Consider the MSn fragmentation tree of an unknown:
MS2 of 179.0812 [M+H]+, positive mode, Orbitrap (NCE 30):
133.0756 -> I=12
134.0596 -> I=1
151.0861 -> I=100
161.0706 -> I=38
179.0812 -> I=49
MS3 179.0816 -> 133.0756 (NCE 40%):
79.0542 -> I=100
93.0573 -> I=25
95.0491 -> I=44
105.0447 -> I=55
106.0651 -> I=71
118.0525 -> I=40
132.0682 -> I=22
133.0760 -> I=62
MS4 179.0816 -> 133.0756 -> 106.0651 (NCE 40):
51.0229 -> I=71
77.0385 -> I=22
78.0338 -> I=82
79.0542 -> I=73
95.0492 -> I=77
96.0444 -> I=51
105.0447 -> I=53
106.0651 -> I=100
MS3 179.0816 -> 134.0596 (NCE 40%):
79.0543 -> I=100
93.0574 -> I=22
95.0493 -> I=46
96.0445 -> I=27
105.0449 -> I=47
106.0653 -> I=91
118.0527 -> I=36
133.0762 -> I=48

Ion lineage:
C9H11N2O2+ -(CH2O2)-> C8H9N2+ -(CHN)-> C7H8N+
C9H11N2O2+ -(CH3NO)-> C8H8NO+
FORMULA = C9H10N2O2
NAME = 5,6,7,8-tetrahydro-1,5-naphthyridine-2-carboxylic acid
SMILES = O=C(O)c1ccc2c(n1)CCCN2
